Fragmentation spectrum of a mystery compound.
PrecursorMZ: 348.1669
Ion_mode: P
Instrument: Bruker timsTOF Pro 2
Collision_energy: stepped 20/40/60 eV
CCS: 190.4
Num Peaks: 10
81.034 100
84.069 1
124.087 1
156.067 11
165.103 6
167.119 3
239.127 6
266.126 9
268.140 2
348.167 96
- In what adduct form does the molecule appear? [M+H]+
- Which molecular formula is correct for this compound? C16H21N5O4
- Candidate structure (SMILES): O=C(c1cn(C2COCC2O)nn1)N1CCN(Cc2ccco2)CC1
